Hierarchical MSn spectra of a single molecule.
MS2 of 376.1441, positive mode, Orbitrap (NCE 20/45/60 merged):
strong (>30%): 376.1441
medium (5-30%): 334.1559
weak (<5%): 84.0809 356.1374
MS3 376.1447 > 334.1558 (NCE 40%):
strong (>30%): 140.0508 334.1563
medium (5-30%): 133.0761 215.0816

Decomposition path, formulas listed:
C17H21F2N3NaO3+ -(FNa)-> C17H21FN3O3+
1. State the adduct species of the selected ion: [M+Na]+
2. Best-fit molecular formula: C17H21F2N3O3
3. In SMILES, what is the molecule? O=C(NC1CC1)C1CCCN(C(=O)c2cccc(OCC(F)F)n2)C1
